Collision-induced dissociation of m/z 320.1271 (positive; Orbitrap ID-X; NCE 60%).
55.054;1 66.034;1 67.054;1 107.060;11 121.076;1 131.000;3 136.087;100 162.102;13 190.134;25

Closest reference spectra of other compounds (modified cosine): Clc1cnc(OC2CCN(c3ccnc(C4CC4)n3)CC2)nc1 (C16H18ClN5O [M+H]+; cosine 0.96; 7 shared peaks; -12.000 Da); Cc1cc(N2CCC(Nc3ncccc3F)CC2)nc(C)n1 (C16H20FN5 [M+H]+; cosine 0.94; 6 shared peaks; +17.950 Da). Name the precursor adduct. [M+H]+. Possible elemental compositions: C15H18ClN5O (-0.5 ppm), C10H23FNO7P (+0.6 ppm), C12H21N3O5S (-1.2 ppm); 26 CHNOPSFCl formulas within 5 ppm. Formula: C15H18ClN5O. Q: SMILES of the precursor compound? c1nc(OC2CCN(c3cc(C)nc(C)n3)CC2)ncc1Cl.
